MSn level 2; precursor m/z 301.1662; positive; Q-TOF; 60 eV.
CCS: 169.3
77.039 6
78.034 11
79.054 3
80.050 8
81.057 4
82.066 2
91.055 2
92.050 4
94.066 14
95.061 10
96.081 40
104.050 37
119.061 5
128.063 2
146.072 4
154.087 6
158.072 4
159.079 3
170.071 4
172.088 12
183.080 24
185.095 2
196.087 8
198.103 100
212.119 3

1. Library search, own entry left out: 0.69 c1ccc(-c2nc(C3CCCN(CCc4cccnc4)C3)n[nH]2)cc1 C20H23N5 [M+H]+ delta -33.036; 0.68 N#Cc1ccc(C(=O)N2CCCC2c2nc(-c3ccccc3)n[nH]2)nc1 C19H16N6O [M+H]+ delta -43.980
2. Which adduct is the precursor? [M+H]+
3. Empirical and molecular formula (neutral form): C16H20N4O2
4. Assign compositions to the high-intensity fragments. 198.103 C12H12N3+; 196.087 C12H10N3+; 172.088 C10H10N3+; 96.081 C6H10N+; 94.066 C6H8N+; 80.050 C5H6N+; 78.034 C5H4N+; 77.039 C6H5+
5. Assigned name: 3-[4-(3-phenyl-1H-1,2,4-triazol-5-yl)piperidin-1-yl]propanoic acid
6. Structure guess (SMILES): O=C(O)CCN1CCC(c2nc(-c3ccccc3)n[nH]2)CC1
